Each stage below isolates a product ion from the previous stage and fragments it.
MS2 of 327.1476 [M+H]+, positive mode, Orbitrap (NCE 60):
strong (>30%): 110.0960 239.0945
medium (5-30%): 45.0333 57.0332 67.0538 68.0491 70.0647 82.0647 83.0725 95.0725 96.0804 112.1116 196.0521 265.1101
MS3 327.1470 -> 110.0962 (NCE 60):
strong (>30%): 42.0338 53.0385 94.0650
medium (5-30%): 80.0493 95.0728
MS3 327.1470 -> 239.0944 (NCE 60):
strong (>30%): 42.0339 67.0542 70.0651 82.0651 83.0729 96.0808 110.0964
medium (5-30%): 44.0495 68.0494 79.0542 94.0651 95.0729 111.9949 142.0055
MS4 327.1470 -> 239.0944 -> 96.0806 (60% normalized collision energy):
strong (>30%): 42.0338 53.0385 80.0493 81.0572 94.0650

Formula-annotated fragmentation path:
C16H24ClN2O3+ -(C9H12ClNO3)-> C7H12N+
C16H24ClN2O3+ -(C4H8O2)-> C12H16ClN2O+ -(C6H6ClNO)-> C6H10N+
Question: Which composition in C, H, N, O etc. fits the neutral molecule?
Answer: C16H23ClN2O3
Question: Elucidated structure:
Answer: O1CCOC(CN2CCC(COc3ccncc3Cl)CC2)C1
